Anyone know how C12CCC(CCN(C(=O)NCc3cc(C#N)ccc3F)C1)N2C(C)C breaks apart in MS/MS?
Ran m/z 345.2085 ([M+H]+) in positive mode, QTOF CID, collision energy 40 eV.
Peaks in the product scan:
345.209 [4] C19H26FN4O+
205.041 [2]
195.150 [10] C11H19N2O+
177.046 [3] C9H6FN2O+
169.171 [16] C10H21N2+
153.103 [100] C8H13N2O+
141.140 [2] C8H17N2+
134.041 [3] C8H5FN+
126.129 [4] C8H16N+
110.097 [11] C7H12N+
97.041 [8] C4H5N2O+
84.082 [2] C5H10N+
81.071 [2] C6H9+
